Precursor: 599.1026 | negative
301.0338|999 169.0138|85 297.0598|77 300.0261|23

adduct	[M-H]-
formula	C28H24O15
fragments	301.0338 C15H9O7-; 297.0598 C13H13O8-; 169.0138 C7H5O5-
class	Flavonoids / Flavonoid glycosides
smiles	CC1OC(Oc2c(-c3ccc(O)c(O)c3)oc3cc(O)cc(O)c3c2=O)C(O)C(OC(=O)c2cc(O)c(O)c(O)c2)C1O
name	3''-Galloylquercitrin
instrument	Orbitrap ID-X
collision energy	NCE 30%
